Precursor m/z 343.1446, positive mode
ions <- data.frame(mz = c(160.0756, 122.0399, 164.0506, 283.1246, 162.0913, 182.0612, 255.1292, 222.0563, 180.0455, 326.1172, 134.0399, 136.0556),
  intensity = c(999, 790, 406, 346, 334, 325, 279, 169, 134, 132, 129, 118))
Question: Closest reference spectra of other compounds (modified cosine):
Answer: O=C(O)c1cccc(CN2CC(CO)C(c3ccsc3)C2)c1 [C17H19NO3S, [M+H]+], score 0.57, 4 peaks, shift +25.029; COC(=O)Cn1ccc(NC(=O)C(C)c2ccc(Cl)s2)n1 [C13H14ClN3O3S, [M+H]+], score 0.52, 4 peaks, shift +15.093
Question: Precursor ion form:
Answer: [M+NH4]+
Question: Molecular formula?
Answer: C14H19N3O4S
Question: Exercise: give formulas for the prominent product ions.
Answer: 326.1172 C14H20N3O4S+, 134.0399 C5H10O2S+
Question: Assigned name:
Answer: 1-{[5-(5-ETHYL-1,3,4-OXADIAZOL-2-YL)FURAN-2-YL]SULFONYL}-3-METHYLPIPERIDINE
Question: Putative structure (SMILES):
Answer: CCc1nnc(-c2ccc(S(=O)(=O)N3CCCC(C)C3)o2)o1
Question: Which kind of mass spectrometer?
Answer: Orbitrap ID-X
Question: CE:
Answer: 30% (normalized)
